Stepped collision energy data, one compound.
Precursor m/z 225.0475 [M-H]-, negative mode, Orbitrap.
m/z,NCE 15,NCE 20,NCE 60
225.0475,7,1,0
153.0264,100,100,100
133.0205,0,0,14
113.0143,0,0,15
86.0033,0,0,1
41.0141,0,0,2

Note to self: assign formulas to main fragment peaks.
153.0264 C7H3F2N2-; 133.0205 C7H2FN2-; 113.0143 C7HN2-
Elemental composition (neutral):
C10H8F2N2O2
Any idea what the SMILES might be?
O=C(O)CCn1cnc2cc(F)c(F)cc21
